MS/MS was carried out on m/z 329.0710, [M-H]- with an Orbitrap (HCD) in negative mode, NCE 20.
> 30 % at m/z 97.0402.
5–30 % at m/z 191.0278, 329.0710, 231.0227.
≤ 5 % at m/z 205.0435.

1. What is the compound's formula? C15H14N4O3S
2. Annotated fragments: 231.0227 C11H7N2O2S-, 205.0435 C10H9N2OS-, 191.0278 C9H7N2OS-, 97.0402 C4H5N2O-
3. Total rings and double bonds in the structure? 11
4. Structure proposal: Cc1cc(NC(=O)Cn2cnc3sc4c(c3c2=O)CCC4)no1
